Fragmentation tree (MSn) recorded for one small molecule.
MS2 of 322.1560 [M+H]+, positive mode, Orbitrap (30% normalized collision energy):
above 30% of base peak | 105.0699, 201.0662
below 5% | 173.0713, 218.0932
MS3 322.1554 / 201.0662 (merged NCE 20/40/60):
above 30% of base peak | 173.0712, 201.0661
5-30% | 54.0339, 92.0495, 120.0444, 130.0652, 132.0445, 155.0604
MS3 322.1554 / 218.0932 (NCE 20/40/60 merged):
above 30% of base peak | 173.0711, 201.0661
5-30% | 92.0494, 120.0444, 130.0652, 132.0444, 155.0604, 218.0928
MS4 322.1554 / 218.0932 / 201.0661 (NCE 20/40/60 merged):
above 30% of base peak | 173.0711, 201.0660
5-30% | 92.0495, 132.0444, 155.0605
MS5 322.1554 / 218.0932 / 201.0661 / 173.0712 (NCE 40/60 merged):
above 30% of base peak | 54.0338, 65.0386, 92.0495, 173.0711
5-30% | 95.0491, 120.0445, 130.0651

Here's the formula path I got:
C19H20N3O2+, minus C8H11N gives C11H9N2O2+
C19H20N3O2+, minus C8H8 gives C11H12N3O2+, minus H3N gives C11H9N2O2+, minus CO gives C10H9N2O+
Top-ranked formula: C19H19N3O2. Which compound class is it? Diazanaphthalenes / Benzodiazines. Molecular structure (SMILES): CC(NC(=O)CCc1nc2ccccc2c(=O)[nH]1)c1ccccc1.
